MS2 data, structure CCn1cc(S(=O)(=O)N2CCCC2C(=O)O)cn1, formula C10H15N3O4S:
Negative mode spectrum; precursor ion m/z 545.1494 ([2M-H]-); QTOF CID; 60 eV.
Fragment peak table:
159.022:100 C5H7N2O2S- / 95.060:44 C5H7N2- / 67.032:6
Ion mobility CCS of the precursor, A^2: 213.4
